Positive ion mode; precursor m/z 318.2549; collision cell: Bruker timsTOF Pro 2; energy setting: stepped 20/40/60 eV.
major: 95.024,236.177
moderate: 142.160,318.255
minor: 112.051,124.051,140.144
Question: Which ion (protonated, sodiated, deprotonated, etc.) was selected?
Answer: [M+H]+
Question: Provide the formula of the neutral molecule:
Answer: C19H31N3O
Question: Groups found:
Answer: amide, pyrrolidine, pyrazole
Question: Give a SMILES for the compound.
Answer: c1cn(C2CCCCC2)nc1C(=O)N1CCC(CC(C)(C)C)C1
